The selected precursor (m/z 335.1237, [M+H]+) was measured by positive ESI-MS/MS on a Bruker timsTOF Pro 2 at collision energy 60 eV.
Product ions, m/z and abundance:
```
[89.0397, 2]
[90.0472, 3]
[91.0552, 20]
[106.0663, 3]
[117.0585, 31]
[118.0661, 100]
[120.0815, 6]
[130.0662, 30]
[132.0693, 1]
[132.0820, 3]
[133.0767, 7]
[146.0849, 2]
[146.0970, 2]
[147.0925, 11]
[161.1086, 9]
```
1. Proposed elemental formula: C17H19FN2O2S
2. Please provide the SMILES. Cc1cccc(S(=O)(=O)N2CCN(C)Cc3ccccc32)c1F
3. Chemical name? 1-(2-fluoro-3-methylbenzenesulfonyl)-4-methyl-2,3,4,5-tetrahydro-1H-1,4-benzodiazepine
